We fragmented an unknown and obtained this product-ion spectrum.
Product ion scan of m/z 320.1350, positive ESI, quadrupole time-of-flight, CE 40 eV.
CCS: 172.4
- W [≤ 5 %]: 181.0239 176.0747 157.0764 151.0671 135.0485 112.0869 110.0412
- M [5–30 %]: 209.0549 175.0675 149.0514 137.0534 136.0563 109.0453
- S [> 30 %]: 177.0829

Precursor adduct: [M+H]+. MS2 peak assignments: 209.0549 C10H10FN2S+; 177.0829 C10H10FN2+; 175.0675 C10H8FN2+; 149.0514 C8H6FN2+; 109.0453 C7H6F+. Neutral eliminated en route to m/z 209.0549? C5H9N3. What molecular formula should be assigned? C15H18FN5S. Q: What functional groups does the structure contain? thioether; benzene ring; imidazole; aryl fluoride. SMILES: CCn1c(CSc2nncn2C(C)C)nc2c(F)cccc21. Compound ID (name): 1-ethyl-4-fluoro-2-({[4-(propan-2-yl)-4H-1,2,4-triazol-3-yl]sulfanyl}methyl)-1H-1,3-benzodiazole.
